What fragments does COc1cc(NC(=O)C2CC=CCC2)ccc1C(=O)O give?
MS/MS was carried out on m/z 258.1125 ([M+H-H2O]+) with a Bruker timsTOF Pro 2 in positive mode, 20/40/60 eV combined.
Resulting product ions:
less abundant (5 to 30%):
79.0547 81.0715 122.0598 258.1111
abundant (over 30%):
135.0302 150.0552
